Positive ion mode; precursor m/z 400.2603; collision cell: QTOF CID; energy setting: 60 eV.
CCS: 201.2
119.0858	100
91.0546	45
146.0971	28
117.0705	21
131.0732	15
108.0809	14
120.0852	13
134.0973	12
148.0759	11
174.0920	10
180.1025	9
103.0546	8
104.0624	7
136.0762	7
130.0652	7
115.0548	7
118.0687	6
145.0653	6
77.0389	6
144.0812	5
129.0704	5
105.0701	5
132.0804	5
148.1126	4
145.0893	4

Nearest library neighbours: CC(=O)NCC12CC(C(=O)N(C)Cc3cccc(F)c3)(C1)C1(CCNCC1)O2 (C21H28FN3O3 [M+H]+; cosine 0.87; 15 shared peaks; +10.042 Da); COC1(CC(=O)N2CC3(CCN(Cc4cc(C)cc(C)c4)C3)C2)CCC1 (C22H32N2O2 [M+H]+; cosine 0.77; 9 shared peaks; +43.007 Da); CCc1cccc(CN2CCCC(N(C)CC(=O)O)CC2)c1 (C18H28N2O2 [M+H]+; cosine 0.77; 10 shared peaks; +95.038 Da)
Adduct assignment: [M+H]+
Write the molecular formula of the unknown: C23H33N3O3
Which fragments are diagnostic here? 91.0546 = benzyl/tropylium
Suggested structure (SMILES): c1cc(CC)ccc1CN(C)C(=O)C12CC(CNC(C)=O)(C1)OC21CCNCC1
